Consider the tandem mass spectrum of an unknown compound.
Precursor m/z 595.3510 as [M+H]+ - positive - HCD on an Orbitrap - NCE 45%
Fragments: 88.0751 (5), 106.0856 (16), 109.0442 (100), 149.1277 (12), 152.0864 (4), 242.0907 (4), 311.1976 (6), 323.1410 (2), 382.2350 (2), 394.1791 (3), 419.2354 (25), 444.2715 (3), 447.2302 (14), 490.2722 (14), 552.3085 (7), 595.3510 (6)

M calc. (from [M+H]+): 595.3510 - 1.0073 = 594.3437 Da
We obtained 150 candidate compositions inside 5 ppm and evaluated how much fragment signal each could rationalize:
C31H51FN4O2S2 0.0 ppm, 85%
C27H48F2N4O8 -0.5 ppm, 99%
C31H43FN8O3 -0.8 ppm, 99%
C33H46F4N2O3 -1.2 ppm, 99%
Coverage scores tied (C31H43FN8O3, C27H48F2N4O8); formula set to C31H43FN8O3 (-0.8 ppm, RDBE 14).
The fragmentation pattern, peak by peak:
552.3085 C29H39FN7O3+, loss of C2H5N
490.2722 C27H33FN7O+, loss of C4H11NO2
447.2302 C25H28FN6O+, loss of C6H16N2O2
419.2354 C24H28FN6+, loss of C7H16N2O3
149.1277 C6H17N2O2+, loss of C25H27FN6O
109.0442 C7H6F+, loss of C24H38N8O3; fluorobenzyl
106.0856 C4H12NO2+, loss of C27H32FN7O
Structural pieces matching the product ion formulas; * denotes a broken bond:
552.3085 *OCCOCCNC(=O)Cc1ccc(Nc2nc(NCc3ccc(F)cc3)nc(NCC3CCCCC3)n2)cc1
490.2722 *CCNC(=O)Cc1ccc(Nc2nc(NCc3ccc(F)cc3)nc(NCC3CCCCC3)n2)cc1
447.2302 *C(=O)Cc1ccc(Nc2nc(NCc3ccc(F)cc3)nc(NCC3CCCCC3)n2)cc1
419.2354 *Cc1ccc(Nc2nc(NCc3ccc(F)cc3)nc(NCC3CCCCC3)n2)cc1
Solution: AP-III-a4 (C31H43FN8O3), SMILES NCCOCCOCCNC(=O)Cc1ccc(Nc2nc(NCc3ccc(F)cc3)nc(NCC3CCCCC3)n2)cc1.
